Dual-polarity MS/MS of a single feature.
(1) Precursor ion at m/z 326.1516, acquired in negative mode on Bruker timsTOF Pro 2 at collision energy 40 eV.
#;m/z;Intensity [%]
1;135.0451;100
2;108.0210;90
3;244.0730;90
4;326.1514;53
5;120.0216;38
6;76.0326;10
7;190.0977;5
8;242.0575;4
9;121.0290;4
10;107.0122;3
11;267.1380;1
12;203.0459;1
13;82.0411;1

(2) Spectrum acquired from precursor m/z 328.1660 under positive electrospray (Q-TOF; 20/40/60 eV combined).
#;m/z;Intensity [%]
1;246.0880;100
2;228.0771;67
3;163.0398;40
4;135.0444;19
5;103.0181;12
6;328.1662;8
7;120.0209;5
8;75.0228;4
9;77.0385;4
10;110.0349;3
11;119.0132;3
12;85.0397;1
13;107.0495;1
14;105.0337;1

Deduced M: 327.1589 from 326.1516 as [M-H]-, 327.1587 from 328.1660 as [M+H]+.
{"formula": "C18H21N3O3", "fragments": "from the [M-H]- precursor, 244.0730 C12H10N3O3-; 135.0451 C8H7O2-; 120.0216 C5H2N3O-; 108.0210 C4H2N3O-; 76.0326 C6H4-", "name": "methyl 4-[(1-cyclohexyl-1H-pyrazol-5-yl)carbamoyl]benzoate", "smiles": "O=C(OC)c1ccc(C(=O)Nc2ccnn2C2CCCCC2)cc1"}
